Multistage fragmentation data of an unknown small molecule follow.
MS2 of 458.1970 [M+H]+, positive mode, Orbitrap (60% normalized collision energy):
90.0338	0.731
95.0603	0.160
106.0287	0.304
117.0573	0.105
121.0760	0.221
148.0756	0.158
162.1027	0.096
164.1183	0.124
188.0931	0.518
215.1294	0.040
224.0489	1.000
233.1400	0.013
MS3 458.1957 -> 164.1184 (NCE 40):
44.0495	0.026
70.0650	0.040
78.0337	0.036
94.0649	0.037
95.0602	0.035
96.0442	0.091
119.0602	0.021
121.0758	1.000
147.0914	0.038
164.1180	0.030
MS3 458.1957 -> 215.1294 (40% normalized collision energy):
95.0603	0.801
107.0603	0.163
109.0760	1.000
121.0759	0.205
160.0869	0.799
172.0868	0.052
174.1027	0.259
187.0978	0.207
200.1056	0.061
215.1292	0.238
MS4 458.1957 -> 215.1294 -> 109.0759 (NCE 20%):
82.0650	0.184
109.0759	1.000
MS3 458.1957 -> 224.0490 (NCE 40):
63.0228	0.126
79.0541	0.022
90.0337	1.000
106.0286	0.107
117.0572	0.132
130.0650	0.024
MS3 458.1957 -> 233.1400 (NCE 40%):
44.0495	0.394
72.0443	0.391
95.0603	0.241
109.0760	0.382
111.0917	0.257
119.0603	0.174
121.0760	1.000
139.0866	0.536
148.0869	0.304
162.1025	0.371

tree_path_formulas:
C21H28N7O3S+ -(C12H14N4O3S)-> C9H14N3+
C21H28N7O3S+ -(C9H13N3O3S)-> C12H15N4+ -(C6H6N2)-> C6H9N2+
C21H28N7O3S+ -(C12H18N4O)-> C9H10N3O2S+
C21H28N7O3S+ -(C9H11N3O2S)-> C12H17N4O+
Formula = C21H27N7O3S
Smiles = CC(C)n1nnc2cc(S(=O)(=O)N(C)CC(=O)N3CCN(c4ccccn4)CC3)ccc21
